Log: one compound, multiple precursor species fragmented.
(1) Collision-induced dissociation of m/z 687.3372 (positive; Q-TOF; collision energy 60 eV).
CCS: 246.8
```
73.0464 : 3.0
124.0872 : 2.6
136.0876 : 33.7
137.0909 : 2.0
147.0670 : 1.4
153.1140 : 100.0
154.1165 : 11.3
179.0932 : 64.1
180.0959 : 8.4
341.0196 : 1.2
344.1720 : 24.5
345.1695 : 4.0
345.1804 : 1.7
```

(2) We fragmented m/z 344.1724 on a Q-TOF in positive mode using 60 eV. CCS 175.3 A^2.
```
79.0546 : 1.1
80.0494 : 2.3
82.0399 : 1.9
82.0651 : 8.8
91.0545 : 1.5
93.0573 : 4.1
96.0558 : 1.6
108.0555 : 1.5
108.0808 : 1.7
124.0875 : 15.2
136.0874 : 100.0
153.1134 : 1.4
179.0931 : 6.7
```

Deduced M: 343.1650 from 687.3372 as [2M+H]+, 343.1651 from 344.1724 as [M+H]+.
Q: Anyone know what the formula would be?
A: C17H21N5O3
Q: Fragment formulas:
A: from the [M+H]+ precursor, 179.0931 C8H11N4O+; 136.0874 C7H10N3+; 124.0875 C6H10N3+
Q: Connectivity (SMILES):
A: O=C(NCc1nnc2n1CCCC2)NCC1COc2ccccc2O1
Q: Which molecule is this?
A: 1-[(2,3-dihydro-1,4-benzodioxin-2-yl)methyl]-3-({5H,6H,7H,8H-[1,2,4]triazolo[4,3-a]pyridin-3-yl}methyl)urea
